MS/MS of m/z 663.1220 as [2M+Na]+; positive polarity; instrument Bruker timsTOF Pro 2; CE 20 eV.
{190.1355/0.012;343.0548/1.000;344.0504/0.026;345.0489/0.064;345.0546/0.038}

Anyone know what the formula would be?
C15H16N2O2S2
Key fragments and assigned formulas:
343.0548 C15H16N2NaO2S2+
